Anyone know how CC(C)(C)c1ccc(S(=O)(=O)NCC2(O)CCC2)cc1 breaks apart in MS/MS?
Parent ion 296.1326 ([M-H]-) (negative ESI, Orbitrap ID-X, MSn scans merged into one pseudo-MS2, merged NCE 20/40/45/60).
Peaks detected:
Big peaks (30-100%)	197.064 / 212.075 / 296.132
Mid-size peaks (5-30%)	63.962 / 78.973 / 132.082 / 148.113 / 149.097
